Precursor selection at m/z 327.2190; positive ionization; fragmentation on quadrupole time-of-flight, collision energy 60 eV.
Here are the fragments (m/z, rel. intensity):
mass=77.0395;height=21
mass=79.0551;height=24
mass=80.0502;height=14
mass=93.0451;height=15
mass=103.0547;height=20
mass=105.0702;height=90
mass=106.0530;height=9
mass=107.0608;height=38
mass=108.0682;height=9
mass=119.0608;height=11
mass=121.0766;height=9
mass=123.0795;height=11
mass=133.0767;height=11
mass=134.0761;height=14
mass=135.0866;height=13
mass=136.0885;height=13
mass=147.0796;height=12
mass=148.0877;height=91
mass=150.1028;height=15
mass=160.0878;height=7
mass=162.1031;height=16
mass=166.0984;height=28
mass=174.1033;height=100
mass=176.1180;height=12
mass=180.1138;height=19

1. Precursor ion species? [M+H]+
2. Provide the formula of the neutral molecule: C19H26N4O
3. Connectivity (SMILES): c1(COC)nc(C)cc(N2CCN(CCc3ccccc3)CC2)n1
